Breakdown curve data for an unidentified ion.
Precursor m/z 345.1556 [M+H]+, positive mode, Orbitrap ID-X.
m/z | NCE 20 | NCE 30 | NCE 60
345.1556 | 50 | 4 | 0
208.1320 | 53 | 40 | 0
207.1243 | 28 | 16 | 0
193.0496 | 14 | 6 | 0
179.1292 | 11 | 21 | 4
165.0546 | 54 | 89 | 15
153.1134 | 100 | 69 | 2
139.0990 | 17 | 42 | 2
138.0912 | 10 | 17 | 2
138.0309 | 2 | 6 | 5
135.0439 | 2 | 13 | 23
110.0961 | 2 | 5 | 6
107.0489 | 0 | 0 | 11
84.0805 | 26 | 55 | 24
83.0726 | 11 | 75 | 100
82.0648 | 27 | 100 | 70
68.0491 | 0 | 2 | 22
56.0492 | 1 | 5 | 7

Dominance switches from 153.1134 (C7H13N4+) to 83.0726 (C5H9N+) across the collision energy range.
{"fragments": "207.1243 C10H15N4O+, 193.0496 C10H9O4+, 179.1292 C9H15N4+, 165.0546 C9H9O3+, 153.1134 C7H13N4+, 139.0990 C8H13NO+, 138.0912 C8H12NO+, 135.0439 C8H7O2+", "formula": "C17H20N4O4", "smiles": "CC(Oc1ccc2c(c1)OCO2)C(=O)N1CCC(n2nccn2)CC1"}
